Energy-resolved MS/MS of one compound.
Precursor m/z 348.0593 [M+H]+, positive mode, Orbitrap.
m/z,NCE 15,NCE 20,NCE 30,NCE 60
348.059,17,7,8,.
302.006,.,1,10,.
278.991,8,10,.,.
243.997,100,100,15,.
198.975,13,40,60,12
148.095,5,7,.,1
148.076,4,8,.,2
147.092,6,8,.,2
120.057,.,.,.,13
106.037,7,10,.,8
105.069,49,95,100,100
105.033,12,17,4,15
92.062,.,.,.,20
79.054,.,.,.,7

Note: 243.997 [C9H11BrNO2+] is the top peak at low CE, replaced by 105.069 [C8H9+] once the energy is high.
Q: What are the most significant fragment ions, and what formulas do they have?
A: 243.997 C9H11BrNO2+, 198.975 C8H8BrO+, 120.057 C8H8O+, 105.069 C8H9+, 105.033 C7H5O+, 92.062 C7H8+
Q: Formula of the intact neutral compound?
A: C17H18BrNO2
Q: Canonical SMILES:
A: Cc1ccc(OCC(=O)NC(C)c2ccccc2)c(Br)c1
Q: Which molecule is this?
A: 2-(2-bromo-4-methylphenoxy)-N-[(1R)-1-phenylethyl]acetamide
